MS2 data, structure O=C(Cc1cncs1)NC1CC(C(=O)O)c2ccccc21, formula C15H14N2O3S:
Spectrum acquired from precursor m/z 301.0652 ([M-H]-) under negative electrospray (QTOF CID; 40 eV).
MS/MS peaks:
[98.0062, 100]  [115.0552, 15]  [70.9951, 14]  [141.0126, 6]  [196.0763, 5]
CCS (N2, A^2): 181.4
